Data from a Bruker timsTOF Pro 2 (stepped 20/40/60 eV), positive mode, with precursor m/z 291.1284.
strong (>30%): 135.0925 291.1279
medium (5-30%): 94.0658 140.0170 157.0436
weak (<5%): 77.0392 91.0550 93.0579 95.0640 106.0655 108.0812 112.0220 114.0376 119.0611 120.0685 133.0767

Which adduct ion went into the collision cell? [M+H]+. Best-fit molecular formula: C14H18N4OS. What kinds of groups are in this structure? amide, pyrazole, thiazole. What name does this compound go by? 2,4-dimethyl-N-(1-methyl-4,5,6,7-tetrahydro-1H-indazol-4-yl)-1,3-thiazole-5-carboxamide. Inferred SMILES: Cc1nc(C)c(C(=O)NC2CCCc3c2cnn3C)s1.
